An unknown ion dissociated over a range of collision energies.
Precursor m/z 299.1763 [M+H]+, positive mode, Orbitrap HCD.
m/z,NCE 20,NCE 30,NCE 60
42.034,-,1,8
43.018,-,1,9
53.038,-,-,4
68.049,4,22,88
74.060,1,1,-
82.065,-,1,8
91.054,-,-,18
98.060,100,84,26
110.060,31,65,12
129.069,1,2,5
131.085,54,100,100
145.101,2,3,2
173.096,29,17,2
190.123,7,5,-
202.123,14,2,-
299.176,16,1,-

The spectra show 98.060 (C5H8NO+) as the strongest signal at low energy, with 131.085 (C10H11+) taking its place at high energy.
Q: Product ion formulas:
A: 202.123 C13H16NO+; 173.096 C12H13O+; 131.085 C10H11+; 110.060 C6H8NO+; 98.060 C5H8NO+; 91.054 C7H7+; 68.049 C4H6N+
Q: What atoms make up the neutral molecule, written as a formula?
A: C18H22N2O2
Q: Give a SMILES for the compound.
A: Cc1noc(C)c1CNC(=O)CC1CCCc2ccccc21
